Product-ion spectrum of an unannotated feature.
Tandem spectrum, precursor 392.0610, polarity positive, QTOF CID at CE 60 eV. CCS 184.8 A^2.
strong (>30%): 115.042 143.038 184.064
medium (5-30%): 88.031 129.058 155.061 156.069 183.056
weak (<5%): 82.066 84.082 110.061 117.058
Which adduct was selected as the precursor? [M+H]+. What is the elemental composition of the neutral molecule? C17H18BrN3O3. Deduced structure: Cc1cc(C(=O)N2CCC(C(=O)O)CC2)nn1-c1ccc(Br)cc1.
